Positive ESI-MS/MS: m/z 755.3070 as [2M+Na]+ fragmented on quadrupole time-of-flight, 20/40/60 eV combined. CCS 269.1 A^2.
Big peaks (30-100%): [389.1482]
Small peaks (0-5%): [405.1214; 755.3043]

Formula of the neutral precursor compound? C21H22N2O4
Annotate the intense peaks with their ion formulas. 389.1482 C21H22N2NaO4+
